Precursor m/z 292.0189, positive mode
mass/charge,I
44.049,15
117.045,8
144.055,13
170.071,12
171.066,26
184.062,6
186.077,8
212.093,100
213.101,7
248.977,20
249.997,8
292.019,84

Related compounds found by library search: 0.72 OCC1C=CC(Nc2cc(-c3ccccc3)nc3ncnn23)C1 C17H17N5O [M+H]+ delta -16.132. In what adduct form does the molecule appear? [M+H]+. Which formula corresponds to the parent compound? C11H10BrN5. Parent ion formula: C11H11BrN5+. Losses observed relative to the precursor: Br (a bromine radical) to 213.101, BrH (hydrogen bromide) to 212.093. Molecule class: Diazanaphthalenes / Benzodiazines. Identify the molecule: brimonidine. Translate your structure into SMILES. Brc1c(NC2=NCCN2)ccc2nccnc12. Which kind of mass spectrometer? Orbitrap ID-X, MSn scans merged into one pseudo-MS2. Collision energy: NCE 20/40/45/60 merged.
